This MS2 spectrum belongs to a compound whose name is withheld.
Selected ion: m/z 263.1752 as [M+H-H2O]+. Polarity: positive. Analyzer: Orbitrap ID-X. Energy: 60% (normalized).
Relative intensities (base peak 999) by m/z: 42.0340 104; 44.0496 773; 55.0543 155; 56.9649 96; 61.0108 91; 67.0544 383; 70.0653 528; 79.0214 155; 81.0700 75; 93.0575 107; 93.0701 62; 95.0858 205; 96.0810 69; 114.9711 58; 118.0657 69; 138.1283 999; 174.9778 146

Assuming [M+H-H2O]+, what neutral mass results? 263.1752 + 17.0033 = 280.1785 Da.
Exam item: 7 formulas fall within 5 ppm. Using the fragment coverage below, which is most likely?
C15H24N2O3 -0.7 ppm, 87%
C10H25ClN6O +2.3 ppm, 81%
C9H25N6O2P +3.0 ppm, 85%
Tie-break: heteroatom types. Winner C15H24N2O3 (-0.7 ppm, RDBE 5); runner-up C9H25N6O2P needs more element kinds.
Which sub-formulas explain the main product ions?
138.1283 C9H16N+, loss of C6H7NO2
95.0858 C7H11+, loss of C8H12N2O2
93.0575 C6H7N+, loss of C9H16NO2
81.0700 C6H9+, loss of C9H14N2O2
70.0653 C4H8N+, loss of C11H15NO2
67.0544 C5H7+, loss of C10H16N2O2
55.0543 C4H7+, loss of C11H16N2O2
44.0496 C2H6N+, loss of C13H17NO2
42.0340 C2H4N+, loss of C13H19NO2
These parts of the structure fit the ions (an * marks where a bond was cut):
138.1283 *CN1CCC(C(*)(C)C)CC1
In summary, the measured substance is CC(C)(O)C1CCN(Cc2noc3c2COCC3)CC1, of composition C15H24N2O3.
